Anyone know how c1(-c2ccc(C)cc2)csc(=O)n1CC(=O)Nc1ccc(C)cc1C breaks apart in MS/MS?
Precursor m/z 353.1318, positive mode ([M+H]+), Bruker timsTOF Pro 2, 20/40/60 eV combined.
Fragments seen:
m/z 103.0743 21; 105.0691 9; 105.0725 10; 148.0328 11; 149.0414 16; 176.0531 100; 204.0492 86; 232.0461 23
Ion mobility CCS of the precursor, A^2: 185.1
